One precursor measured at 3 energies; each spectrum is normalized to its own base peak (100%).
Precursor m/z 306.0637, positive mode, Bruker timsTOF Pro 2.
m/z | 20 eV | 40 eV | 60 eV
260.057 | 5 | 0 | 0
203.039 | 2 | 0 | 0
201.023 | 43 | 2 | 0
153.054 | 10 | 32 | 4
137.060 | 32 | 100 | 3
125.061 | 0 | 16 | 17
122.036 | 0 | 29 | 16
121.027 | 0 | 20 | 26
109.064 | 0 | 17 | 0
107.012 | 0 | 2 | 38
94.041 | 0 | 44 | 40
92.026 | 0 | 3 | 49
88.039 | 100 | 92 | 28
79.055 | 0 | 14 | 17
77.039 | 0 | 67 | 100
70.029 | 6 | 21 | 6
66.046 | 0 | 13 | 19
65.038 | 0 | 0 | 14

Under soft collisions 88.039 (C3H6NO2+) leads; under hard collisions 77.039 (C6H5+) leads.
Adduct	[M+H]+
Formula	C11H15NO7S
Smiles	COc1ccc(S(=O)(=O)NC(CO)C(=O)O)cc1OC
Name	2-(3,4-dimethoxybenzenesulfonamido)-3-hydroxypropanoic acid
